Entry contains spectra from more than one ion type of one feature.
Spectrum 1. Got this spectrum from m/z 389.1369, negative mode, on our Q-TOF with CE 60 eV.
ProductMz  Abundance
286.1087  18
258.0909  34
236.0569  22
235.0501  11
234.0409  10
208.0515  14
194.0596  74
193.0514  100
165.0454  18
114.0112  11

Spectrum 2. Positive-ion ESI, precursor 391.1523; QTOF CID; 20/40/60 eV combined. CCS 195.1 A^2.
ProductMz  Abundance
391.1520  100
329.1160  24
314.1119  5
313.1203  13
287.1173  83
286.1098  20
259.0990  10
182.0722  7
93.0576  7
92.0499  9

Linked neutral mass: 390.1442 from 389.1369 as [M-H]-, 390.1450 from 391.1523 as [M+H]+
FORMULA: C20H18N6O3
FRAGMENTS: from the [M-H]- precursor, 286.1087 C17H12N5-; 236.0569 C12H6N5O-; 234.0409 C12H4N5O-; 208.0515 C12H6N3O-; 193.0514 C11H5N4-
SMILES: O=C(NOCCO)c1cc(-c2cccnc2)nc2c1cnn2Cc1cccnc1
